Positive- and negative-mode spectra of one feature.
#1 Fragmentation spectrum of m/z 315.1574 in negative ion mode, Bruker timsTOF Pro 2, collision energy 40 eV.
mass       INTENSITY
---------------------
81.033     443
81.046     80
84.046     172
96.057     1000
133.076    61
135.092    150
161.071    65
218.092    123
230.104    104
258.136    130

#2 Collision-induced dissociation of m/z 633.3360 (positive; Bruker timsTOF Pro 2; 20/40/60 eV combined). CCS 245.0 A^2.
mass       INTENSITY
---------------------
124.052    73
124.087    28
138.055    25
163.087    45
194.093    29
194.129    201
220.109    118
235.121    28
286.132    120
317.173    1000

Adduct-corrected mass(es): 316.1647 from 315.1574 as [M-H]-, 316.1644 from 633.3360 as [2M+H]+.
{"formula": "C15H20N6O2", "fragments": "from the [2M+H]+ precursor, 317.173 C15H21N6O2+; 286.132 C14H16N5O2+; 220.109 C11H14N3O2+; 194.129 C10H16N3O+; 124.052 C5H6N3O+", "smiles": "CN1C(=O)CCC(C(=O)Nc2nccn2C)C1c1nccn1C"}
